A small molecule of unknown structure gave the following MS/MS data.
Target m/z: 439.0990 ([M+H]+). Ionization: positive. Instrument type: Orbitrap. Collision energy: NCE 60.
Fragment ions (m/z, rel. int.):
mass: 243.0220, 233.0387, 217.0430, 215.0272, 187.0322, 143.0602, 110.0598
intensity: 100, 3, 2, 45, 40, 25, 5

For [M+H]+ the neutral molecule weighs 439.0990 - 1.0073 = 438.0917.
Elemental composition C22H19ClN4O2S (0.0 ppm, RDBE 15), picked from 159 formulas within 5 ppm.
Interpreting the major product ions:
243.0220 C12H7N2O2S+, loss of C10H13ClN2
215.0272 C11H7N2OS+, loss of C11H13ClN2O
187.0322 C10H7N2S+, loss of C12H13ClN2O2
143.0602 C9H7N2+, loss of C13H13ClN2O2S
The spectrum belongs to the C22H19ClN4O2S compound Cc1ccc2nc3sc(C(=O)N4CCN(c5cccc(Cl)c5)CC4)cc3c(=O)n2c1.
